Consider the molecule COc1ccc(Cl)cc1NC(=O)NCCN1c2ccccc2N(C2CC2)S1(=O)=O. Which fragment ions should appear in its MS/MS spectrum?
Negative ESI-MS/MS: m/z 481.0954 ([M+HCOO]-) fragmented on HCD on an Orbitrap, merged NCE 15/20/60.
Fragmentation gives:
- dominant [above 30% of base peak]: 209.0388
- intermediate [5-30%]: 117.0452, 435.0902, 140.9980, 130.0529, 156.0224, 133.0400, 145.0764
- minor [below 5%]: 143.0607, 44.9979
